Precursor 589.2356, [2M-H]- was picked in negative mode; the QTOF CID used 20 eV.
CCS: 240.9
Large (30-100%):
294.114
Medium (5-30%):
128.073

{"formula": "C15H18FNO4", "fragments": "128.073 C6H10NO2-", "smiles": "COC1CC(C(=O)NCC(C(=O)O)c2ccc(F)cc2)C1", "name": "2-(4-fluorophenyl)-3-[(3-methoxycyclobutyl)formamido]propanoic acid"}
